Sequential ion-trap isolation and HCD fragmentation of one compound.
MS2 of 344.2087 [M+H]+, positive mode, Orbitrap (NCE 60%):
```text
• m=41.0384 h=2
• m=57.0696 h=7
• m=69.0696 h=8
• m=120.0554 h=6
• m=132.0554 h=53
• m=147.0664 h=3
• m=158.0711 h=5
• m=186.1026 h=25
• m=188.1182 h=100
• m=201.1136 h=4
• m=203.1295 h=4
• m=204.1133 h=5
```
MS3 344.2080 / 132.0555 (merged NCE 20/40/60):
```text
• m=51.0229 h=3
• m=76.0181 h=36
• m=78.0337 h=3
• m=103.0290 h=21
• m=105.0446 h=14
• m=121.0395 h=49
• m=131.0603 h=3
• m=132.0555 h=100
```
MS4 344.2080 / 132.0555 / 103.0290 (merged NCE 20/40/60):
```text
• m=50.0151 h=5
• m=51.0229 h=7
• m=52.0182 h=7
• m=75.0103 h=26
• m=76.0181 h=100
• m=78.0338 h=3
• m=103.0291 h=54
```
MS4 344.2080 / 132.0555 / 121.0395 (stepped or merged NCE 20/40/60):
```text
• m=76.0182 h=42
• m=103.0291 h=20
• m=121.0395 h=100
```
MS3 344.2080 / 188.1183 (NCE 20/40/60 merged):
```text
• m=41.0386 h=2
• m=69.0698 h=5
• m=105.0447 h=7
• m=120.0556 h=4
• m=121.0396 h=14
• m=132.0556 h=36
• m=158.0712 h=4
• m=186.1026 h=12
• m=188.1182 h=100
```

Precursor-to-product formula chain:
C18H26N5O2+, minus C11H20N2O2 gives C7H6N3+, minus CH3N gives C6H3N2+
Q: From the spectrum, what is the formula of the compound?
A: C18H25N5O2
Q: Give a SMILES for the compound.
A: CC(C)(C)C(=O)NCc1nc(-c2ccc(N3CCCCC3)nc2)no1
